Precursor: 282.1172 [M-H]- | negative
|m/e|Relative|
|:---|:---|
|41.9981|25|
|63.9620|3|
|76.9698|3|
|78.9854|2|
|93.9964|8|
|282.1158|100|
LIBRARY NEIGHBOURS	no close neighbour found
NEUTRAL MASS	283.1242
CANDIDATE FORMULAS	C14H21NO3S (+0.9 ppm), C12H23F2NS2 (+1.7 ppm), C9H22ClN5OS (+3.9 ppm), C9H16F3N5O2 (-4.0 ppm); 11 CHNOPSFCl formulas within 5 ppm
FORMULA	C14H21NO3S
DIAGNOSTIC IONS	41.9981 = cyanate
CLASS	Lipids and lipid-like molecules > Prenol lipids > Monoterpenoids
GROUPS	amide; sulfonamide; benzene ring
SMILES	CC(C)Cc1ccc(C(C)C(=O)NS(C)(=O)=O)cc1
NAME	reparixin
INSTRUMENT	Orbitrap ID-X
COLLISION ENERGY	merged NCE 20/45/60
